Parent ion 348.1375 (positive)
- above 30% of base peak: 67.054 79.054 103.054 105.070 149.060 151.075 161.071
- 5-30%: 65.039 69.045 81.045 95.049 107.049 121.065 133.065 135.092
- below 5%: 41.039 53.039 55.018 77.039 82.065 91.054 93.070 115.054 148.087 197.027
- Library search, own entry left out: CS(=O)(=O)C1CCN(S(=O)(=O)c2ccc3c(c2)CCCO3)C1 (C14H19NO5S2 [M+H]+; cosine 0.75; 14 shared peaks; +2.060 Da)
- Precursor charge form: [M+H]+
- Formula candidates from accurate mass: C17H21N3O3S (-0.4 ppm), C9H23ClFN7O2S (-1.2 ppm), C20H17F4N (+1.5 ppm), C14H22FN3O4S (-3.7 ppm); 35 CHNOPSFCl formulas within 5 ppm
- Empirical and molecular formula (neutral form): C17H21N3O3S
- Output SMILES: CC1Cc2cc(S(=O)(=O)NC3CC(Cn4cccn4)C3)ccc2O1
- MS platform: Orbitrap ID-X
- Collision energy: NCE 60
